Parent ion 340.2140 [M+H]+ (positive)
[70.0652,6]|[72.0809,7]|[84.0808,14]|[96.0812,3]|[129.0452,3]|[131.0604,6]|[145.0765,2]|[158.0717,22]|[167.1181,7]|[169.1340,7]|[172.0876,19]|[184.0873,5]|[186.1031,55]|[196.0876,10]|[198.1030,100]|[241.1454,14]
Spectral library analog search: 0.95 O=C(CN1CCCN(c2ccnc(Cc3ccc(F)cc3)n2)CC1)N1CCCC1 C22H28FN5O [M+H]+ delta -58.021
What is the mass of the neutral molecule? 339.2059
Molecular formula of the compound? C19H25N5O
What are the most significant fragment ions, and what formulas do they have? 198.1030 C12H12N3+; 186.1031 C11H12N3+; 158.0717 C9H8N3+
Is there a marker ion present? 70.0652 = pyrrolinium (proline/pyrrolidine immonium)
Q: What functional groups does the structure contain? amide, tertiary amine, benzene ring, pyrrolidine
Structure, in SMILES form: c1cccc2ncc(N3CCCN(CC(=O)N4CCCC4)CC3)nc12
Which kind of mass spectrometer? Bruker timsTOF Pro 2
Collision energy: 40 eV
Collision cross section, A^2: 179.7
